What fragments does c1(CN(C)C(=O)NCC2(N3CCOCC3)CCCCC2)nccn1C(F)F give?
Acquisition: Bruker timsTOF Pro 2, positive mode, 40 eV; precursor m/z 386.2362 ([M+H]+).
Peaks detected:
major [>30%]:
119.042 [C4H5F2N2+] / 88.077 [C4H10NO+] / 162.085 [C6H10F2N3+]
moderate [5-30%]:
225.161 [C12H21N2O2+] / 131.042 [C5H5F2N2+] / 95.086 [C7H11+]
minor [<5%]:
188.064 [C7H8F2N3O+] / 138.092
CCS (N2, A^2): 185.4
